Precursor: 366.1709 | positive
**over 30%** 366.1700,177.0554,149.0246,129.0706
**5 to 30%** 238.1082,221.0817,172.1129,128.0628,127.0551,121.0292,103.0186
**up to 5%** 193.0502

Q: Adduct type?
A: [M+H]+
Q: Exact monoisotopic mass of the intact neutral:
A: 365.1627
Q: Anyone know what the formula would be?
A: C22H23NO4
Q: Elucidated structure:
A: CCOC(=O)c1ccc(C(=O)N2CCOC3(CCc4ccccc43)C2)cc1
Q: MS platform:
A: Bruker timsTOF Pro 2
Q: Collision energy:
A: 20/40/60 eV combined
Q: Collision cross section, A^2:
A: 192.7
